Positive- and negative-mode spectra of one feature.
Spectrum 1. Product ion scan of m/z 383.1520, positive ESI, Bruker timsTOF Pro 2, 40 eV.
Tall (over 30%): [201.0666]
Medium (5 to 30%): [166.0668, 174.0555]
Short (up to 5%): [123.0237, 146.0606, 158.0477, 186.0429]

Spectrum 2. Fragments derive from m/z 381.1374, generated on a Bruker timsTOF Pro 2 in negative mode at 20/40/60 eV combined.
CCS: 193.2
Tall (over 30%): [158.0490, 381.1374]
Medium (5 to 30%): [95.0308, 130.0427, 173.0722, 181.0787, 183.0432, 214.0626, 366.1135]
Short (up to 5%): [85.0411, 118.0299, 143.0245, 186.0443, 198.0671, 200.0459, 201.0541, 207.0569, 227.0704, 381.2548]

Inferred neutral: 382.1447 from 383.1520 as [M+H]+, 382.1447 from 381.1374 as [M-H]-
- Elemental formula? C20H19FN4O3
- Formula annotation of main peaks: from the [M+H]+ precursor, 166.0668 C9H9FNO+
- Assigned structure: COc1ccc(-c2n[nH]cc2C(=O)NCCNC(=O)c2ccc(F)cc2)cc1
